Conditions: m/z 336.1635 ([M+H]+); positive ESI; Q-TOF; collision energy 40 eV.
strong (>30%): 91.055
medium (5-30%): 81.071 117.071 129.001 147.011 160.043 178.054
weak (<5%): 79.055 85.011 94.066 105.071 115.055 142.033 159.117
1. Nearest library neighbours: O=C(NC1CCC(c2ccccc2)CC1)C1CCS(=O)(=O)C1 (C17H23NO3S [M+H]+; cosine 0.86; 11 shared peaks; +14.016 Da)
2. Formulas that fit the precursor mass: C18H25NO3S (+2.1 ppm), C14H25NO8 (-5.4 ppm), C10H22ClN9O2 (-6.8 ppm), C14H27ClN3O2P (+9.8 ppm); 37 CHNOPSFCl formulas within 10 ppm
3. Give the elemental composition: C18H25NO3S
4. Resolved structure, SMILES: CN(C(=O)C1CCS(=O)(=O)C1)C1CCC(c2ccccc2)CC1
